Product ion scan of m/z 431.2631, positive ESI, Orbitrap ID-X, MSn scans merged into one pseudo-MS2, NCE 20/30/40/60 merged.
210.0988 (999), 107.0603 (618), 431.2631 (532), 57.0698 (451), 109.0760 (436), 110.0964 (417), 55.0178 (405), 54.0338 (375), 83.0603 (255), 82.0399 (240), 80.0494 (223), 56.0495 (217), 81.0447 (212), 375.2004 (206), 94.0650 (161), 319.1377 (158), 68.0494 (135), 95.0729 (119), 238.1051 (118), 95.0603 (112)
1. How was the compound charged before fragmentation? [M+H]+
2. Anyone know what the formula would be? C19H30N10O2
3. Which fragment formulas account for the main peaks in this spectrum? 375.2004 C15H23N10O2+, 319.1377 C11H15N10O2+, 238.1051 C8H12N7O2+, 109.0760 C6H9N2+, 107.0603 C6H7N2+, 82.0399 C3H4N3+, 81.0447 C4H5N2+, 57.0698 C4H9+
4. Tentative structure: CC(C)(C)n1cc(CN(Cc2cn(CC(=O)O)nn2)Cc2cn(C(C)(C)C)nn2)nn1
5. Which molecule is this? BTTAA
